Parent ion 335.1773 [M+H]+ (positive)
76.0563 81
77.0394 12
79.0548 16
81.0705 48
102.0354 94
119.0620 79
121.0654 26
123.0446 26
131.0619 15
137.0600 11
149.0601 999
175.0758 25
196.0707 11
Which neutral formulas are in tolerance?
C18H23FN2O3 (+2.3 ppm), C16H25F3N2S (+2.9 ppm), C13H24ClFN6O (+4.8 ppm), C16H20F2N6 (-5.2 ppm), C11H20F2N8O2 (+6.9 ppm); 40 CHNOPSFCl formulas within 10 ppm
Which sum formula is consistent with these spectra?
C18H23FN2O3
Resolved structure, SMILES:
O=C(NCC1(c2ccc3c(c2)OCCO3)CCCC1)N1CC(F)C1
Instrument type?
Bruker timsTOF Pro 2
CE:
40 eV
CCS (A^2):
177.9
